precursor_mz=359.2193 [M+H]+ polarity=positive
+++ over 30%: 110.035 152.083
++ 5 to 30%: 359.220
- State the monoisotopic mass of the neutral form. 358.2117
- Formula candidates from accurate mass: C18H26N6O2 (+0.8 ppm), C14H31FN2O7 (+1.4 ppm), C15H30ClF3N4 (+2.6 ppm), C23H28F2O (+3.4 ppm), C17H31ClN4O2 (-4.3 ppm); 42 CHNOPSFCl formulas within 10 ppm
- Formula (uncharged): C18H26N6O2
- Sum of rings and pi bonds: 9
- Top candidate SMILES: CC(C)c1nnc(C23CCC2CCN3C(=O)c2cnn(C(C)C)c2N)o1
- MS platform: Bruker timsTOF Pro 2
- Which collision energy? stepped 20/40/60 eV
- CCS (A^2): 192.2
